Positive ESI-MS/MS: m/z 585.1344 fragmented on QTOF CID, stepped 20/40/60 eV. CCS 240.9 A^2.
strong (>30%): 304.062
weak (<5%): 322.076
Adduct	[2M+Na]+
Neutral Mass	281.0722
Formula	C13H15NO4S
